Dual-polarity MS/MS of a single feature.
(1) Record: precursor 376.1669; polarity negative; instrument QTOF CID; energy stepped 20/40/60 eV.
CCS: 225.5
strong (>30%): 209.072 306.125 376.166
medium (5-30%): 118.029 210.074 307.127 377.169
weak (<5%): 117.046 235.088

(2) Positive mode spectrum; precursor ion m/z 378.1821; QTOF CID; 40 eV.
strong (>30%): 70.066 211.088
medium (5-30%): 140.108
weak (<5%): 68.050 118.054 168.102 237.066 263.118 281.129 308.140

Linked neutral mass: 377.1742 from 376.1669 as [M-H]-; 377.1748 from 378.1821 as [M+H]+
FORMULA: C22H23N3O3
FRAGMENTS: from the [M-H]- precursor, 306.125 C18H16N3O2-; 209.072 C13H9N2O-; 118.029 C7H4NO-
SMILES: CCCC(=O)N1CCCC1C(=O)Nc1ccc(-c2nc3ccccc3o2)cc1
